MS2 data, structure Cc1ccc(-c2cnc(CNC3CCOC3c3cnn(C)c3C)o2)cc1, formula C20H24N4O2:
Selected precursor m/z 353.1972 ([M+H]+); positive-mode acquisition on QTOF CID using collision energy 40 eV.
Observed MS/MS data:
TALL (over 30%): 117.0700 172.0759 [C11H10NO+]
MEDIUM (5 to 30%): 109.0761 [C6H9N2+] 115.0541 137.0710 [C7H9N2O+] 150.1027 [C8H12N3+] 181.1211
SHORT (up to 5%): 91.0543 [C7H7+] 119.0496 151.1099 162.1025 [C9H12N3+] 163.1103 165.1024 [C9H13N2O+] 280.1448
Ion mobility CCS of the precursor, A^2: 190.7
